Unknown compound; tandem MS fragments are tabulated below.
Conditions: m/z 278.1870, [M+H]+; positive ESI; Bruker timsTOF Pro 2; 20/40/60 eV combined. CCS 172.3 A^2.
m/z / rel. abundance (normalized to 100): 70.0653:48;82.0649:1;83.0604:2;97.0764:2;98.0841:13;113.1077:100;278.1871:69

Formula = C15H23N3O2
Groups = amide; tertiary amine; benzene ring; piperazine
Smiles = C(C)Oc1ccc(NC(=O)CN2CCN(C)CC2)cc1
Name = N-(4-ethoxyphenyl)-2-(4-methylpiperazin-1-yl)acetamide
